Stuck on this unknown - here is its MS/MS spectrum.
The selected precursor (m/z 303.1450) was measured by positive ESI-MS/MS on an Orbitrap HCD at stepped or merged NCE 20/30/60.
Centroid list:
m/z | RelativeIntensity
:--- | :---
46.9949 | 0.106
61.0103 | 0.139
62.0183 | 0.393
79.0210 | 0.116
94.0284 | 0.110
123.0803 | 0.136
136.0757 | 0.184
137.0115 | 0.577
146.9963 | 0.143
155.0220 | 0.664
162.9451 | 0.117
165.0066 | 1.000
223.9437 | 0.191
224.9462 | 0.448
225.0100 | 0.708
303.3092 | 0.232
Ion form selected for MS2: [M+H-H2O]+
Which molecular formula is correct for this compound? C15H20N4O4
SMILES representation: Cn1ncc2c(=O)[nH]c(COC(=O)CCC3CCCCO3)nc21
